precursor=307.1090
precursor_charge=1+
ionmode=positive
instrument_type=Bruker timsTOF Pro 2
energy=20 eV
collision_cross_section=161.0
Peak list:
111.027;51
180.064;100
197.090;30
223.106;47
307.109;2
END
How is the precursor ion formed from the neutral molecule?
[M+H]+
Assigned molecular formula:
C13H17F3N2OS
Annotated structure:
CC(NC(=O)N1CCCC(C(F)(F)F)C1)c1cccs1
